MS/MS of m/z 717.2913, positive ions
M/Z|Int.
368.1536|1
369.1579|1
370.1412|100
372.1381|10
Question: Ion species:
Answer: [2M+Na]+
Question: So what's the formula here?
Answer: C17H22ClN5O
Question: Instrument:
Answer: Bruker timsTOF Pro 2
Question: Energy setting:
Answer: 20/40/60 eV combined
Question: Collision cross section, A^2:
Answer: 253.2
